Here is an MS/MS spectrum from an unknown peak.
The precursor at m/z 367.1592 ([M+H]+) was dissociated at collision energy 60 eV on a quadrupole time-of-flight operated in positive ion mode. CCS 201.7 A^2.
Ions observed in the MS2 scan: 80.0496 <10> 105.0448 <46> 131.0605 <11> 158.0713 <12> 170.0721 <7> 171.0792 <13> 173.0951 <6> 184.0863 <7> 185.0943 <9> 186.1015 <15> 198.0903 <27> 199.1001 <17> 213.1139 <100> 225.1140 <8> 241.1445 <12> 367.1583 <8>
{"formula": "C20H22N4OS", "smiles": "CCc1cc(N2CC(C)OC(c3ccsc3)C2)nc(-c2ccncc2)n1"}
